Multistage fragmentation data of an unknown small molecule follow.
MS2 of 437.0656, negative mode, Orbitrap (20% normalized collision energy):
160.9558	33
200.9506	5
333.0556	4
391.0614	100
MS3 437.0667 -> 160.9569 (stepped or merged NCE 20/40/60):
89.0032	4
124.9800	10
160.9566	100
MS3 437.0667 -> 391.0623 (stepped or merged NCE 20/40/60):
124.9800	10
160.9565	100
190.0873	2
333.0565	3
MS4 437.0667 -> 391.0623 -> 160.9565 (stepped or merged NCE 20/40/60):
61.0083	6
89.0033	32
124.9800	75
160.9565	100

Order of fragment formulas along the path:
C20H19Cl2N2O5- -(C14H16N2O4)-> C6H3Cl2O-
C20H19Cl2N2O5- -(CH2O2)-> C19H17Cl2N2O3- -(C13H14N2O2)-> C6H3Cl2O-
ADDUCT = [M+HCOO]-
FORMULA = C19H18Cl2N2O3
SMILES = O=C(COc1ccc(Cl)cc1Cl)Nc1cccc(N2CCCCC2=O)c1
